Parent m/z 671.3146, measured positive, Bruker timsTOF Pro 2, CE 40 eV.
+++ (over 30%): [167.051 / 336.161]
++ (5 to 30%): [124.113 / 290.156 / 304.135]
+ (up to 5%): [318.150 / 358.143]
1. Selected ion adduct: [2M+H]+
2. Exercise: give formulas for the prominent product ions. 304.135 C17H19FNO3+; 290.156 C17H21FNO2+; 167.051 C9H8FO2+; 124.113 C8H14N+
3. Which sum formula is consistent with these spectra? C18H22FNO4
4. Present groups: carboxylic acid; amide; methoxy; benzene ring; pyrrolidine; aryl fluoride
5. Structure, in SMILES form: c1c(C(=O)N2C(C(=O)O)CC3CCCCC32)ccc(F)c1COC
